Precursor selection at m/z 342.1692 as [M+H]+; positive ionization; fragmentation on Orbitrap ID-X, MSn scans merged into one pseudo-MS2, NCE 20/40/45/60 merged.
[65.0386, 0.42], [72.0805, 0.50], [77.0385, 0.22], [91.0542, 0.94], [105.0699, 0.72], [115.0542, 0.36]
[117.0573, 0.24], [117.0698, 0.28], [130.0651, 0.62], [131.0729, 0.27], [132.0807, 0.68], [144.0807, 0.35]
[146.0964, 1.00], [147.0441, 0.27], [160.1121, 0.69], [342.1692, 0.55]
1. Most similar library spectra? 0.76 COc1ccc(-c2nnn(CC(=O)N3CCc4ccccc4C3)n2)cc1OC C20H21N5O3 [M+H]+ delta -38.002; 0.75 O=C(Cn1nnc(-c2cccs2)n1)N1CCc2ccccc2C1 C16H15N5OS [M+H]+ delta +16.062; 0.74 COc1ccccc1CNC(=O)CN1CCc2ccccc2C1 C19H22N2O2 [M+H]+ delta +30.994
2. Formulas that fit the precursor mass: C15H32ClNOS2 (+1.6 ppm), C20H23NO4 (-2.3 ppm), C13H28FN3O2S2 (+3.6 ppm), C13H29ClN3O3P (-4.6 ppm), C18H22F3NO2 (+4.9 ppm); 21 CHNOPSFCl formulas within 5 ppm
3. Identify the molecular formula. C20H23NO4
4. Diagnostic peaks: 91.0542 = benzyl/tropylium
5. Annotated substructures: carboxylic acid, tertiary amine, benzene ring, morpholine
6. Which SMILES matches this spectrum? CC1CN(CCOc2cccc(C(=O)O)c2)CC(c2ccccc2)O1
